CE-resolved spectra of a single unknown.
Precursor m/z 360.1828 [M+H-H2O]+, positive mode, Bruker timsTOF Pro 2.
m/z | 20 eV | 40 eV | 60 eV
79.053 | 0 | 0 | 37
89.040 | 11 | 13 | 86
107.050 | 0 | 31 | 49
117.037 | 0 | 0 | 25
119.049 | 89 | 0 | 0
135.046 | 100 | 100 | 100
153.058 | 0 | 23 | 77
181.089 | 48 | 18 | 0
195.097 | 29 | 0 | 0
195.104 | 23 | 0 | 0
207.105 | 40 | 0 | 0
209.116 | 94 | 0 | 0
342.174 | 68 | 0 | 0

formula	C21H23N5O2
smiles	Cc1cccc(NC(=O)CN(C)C(=O)c2ccc(Cn3cncn3)cc2)c1C
